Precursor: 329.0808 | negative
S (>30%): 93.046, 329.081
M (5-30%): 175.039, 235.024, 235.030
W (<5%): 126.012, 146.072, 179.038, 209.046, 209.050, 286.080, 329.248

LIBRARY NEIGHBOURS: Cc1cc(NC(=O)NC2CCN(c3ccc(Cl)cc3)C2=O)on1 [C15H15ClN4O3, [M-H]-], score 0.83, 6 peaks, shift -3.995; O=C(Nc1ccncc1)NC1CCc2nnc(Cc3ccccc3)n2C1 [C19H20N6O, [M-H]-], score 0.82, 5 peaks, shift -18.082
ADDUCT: [M-H]-
NEUTRAL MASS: 330.0884
FORMULA: C16H15ClN4O2
PRECURSOR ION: C16H14ClN4O2-
SMILES: O=C(Nc1ccncc1)NC1CCN(c2ccccc2Cl)C1=O
INSTRUMENT: Bruker timsTOF Pro 2
COLLISION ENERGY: stepped 20/40/60 eV
CCS: 188.0
